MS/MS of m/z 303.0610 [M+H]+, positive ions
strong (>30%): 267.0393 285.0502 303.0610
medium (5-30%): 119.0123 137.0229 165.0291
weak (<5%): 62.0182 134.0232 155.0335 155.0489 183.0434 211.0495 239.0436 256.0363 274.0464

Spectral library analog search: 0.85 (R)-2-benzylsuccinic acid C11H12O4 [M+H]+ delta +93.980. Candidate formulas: C14H10N2O6 (-0.5 ppm), C17H15ClOS (+1.7 ppm), C23H7F (+1.8 ppm), C7H16ClN4O5P (-3.2 ppm), C9H13F3N2O4S (-3.6 ppm); 32 CHNOPSFCl formulas within 5 ppm. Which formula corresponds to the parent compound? C14H10N2O6. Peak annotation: 285.0502 C14H9N2O5+; 267.0393 C14H7N2O4+; 119.0123 C7H3O2+. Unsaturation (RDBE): 11. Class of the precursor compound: Organoheterocyclic compounds > Azobenzenes. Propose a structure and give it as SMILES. O=C(O)c1cc(N=Nc2ccc(O)c(C(=O)O)c2)ccc1O. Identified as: Olsalazine. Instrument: Orbitrap ID-X. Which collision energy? NCE 30.
